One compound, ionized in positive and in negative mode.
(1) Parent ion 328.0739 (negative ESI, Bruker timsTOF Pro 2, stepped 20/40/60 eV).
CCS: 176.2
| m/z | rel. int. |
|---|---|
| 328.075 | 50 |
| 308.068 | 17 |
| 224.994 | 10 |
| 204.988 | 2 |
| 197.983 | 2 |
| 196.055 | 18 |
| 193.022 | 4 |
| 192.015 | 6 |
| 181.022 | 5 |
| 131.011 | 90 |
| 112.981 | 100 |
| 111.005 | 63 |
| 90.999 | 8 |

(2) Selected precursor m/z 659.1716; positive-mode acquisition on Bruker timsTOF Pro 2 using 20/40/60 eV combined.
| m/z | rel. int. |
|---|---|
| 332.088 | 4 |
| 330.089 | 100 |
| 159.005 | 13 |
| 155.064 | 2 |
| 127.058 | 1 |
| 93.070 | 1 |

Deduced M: 329.0812 from 328.0739 as [M-H]-; 329.0822 from 659.1716 as [2M+H]+.
Which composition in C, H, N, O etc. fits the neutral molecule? C14H14F3N3OS
Write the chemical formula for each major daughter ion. from the [M-H]- precursor, 308.068 C14H12F2N3OS-; 196.055 C8H10N3OS-; 131.011 C6H2F3-; 111.005 C6HF2-; 90.999 C6F-
Molecule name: N-[(5-tert-butyl-1,3,4-thiadiazol-2-yl)methyl]-2,3,4-trifluorobenzamide
Proposed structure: CC(C)(C)c1nnc(CNC(=O)c2ccc(F)c(F)c2F)s1
